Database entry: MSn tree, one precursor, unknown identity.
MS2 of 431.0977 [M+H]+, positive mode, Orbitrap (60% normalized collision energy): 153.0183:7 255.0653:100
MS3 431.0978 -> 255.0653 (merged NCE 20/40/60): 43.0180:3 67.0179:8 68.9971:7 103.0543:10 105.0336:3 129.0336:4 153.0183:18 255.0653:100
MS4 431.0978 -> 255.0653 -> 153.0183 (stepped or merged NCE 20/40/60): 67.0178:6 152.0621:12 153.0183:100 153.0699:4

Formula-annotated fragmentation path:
C21H19O10+ -(C6H8O6)-> C15H11O4+
Elemental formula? C21H18O10
Elucidated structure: O=C(O)C1OC(Oc2cc(O)c3c(=O)cc(-c4ccccc4)oc3c2)C(O)C(O)C1O
Exam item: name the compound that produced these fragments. Chrysin 7-glucuronide
Reported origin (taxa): Scutellaria comosa, Scutellaria schachristanica, Scutellaria scandens, Scutellaria ramosissima, among others
